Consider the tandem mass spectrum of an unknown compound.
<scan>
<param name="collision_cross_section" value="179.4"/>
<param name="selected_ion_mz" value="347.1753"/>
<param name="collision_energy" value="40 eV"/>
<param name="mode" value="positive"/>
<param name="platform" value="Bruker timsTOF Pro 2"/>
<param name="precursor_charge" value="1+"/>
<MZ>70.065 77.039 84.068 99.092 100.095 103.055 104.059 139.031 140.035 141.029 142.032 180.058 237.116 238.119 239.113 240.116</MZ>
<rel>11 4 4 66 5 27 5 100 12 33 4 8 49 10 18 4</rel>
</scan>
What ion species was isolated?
[M+H]+
What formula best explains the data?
C17H23ClN6
Which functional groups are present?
tertiary amine, benzene ring, piperazine, aryl chloride
Enter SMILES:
CC(c1ccccc1Cl)N1CCN(Cc2nnnn2C2CC2)CC1
